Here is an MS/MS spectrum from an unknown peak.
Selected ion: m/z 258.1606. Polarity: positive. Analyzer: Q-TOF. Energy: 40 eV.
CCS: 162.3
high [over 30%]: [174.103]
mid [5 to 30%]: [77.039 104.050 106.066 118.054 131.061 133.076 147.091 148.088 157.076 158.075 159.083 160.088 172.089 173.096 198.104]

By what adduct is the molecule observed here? [M+H]+. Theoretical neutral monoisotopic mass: 257.1528. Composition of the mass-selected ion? C15H20N3O+. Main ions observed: 174.103 C10H12N3+; 172.089 C10H10N3+; 147.091 C9H11N2+; 133.076 C8H9N2+; 131.061 C8H7N2+. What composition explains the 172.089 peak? C10H10N3+. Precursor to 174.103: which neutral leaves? C5H8O. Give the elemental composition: C15H19N3O. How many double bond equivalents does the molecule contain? 8. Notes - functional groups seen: aniline nitrogen, nitrile, pyridine, morpholine. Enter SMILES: Cc1cc(C)c(C#N)c(N2CCOC(C3CC3)C2)n1.
